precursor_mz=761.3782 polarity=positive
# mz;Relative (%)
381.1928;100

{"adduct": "[2M+H]+", "neutral_mass": "380.1848", "formula": "C21H24N4O3", "fragments": "381.1928 C21H25N4O3+", "groups": "amide; methoxy; benzene ring; pyridine; piperazine", "smiles": "COc1cccc(C(=O)N2CCN(C(=O)c3ccc(NC4CC4)nc3)CC2)c1", "instrument": "Bruker timsTOF Pro 2", "collision_energy": "20 eV", "ccs": "276.1"}
